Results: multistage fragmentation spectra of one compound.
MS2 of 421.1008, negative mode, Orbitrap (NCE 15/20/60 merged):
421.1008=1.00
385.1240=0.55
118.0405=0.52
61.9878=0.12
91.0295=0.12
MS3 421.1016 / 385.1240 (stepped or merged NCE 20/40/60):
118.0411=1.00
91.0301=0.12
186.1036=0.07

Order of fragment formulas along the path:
C20H20Cl2FN4O-, minus ClH gives C20H19ClFN4O-
Question: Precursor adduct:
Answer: [M+Cl]-
Question: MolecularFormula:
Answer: C20H20ClFN4O
Question: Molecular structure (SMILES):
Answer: Fc1cc(C(C)NC(=O)C2CCN(c3ccc(C#N)cn3)CC2)ccc1Cl
